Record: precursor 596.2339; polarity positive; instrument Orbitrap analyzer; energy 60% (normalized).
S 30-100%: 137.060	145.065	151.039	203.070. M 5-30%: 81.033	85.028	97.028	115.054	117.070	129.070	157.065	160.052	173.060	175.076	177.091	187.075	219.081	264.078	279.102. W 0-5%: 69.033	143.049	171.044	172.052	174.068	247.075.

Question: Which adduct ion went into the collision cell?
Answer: [M+NH4]+
Question: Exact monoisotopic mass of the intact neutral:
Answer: 578.1999
Question: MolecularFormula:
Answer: C28H34O13
Question: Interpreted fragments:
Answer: 203.070 C12H11O3+, 187.075 C12H11O2+, 175.076 C11H11O2+, 151.039 C8H7O3+, 145.065 C10H9O+, 137.060 C8H9O2+, 117.070 C9H9+, 85.028 C4H5O2+
Question: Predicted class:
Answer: Lignans, neolignans and related compounds > Lignan glycosides
Question: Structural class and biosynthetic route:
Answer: Shikimates and Phenylpropanoids / Lignans
Question: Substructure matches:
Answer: ester, phenol, alcohol, methoxy, glycoside, benzene ring
Question: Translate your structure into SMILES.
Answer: COc1cc(C2OCC3(OC(C)=O)C(c4ccc(OC5OC(CO)C(O)C(O)C5O)c(OC)c4)OCC23)ccc1O
Question: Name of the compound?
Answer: 8-Hydroxypinoresinol-acetat
Question: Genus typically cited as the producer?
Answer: Olea
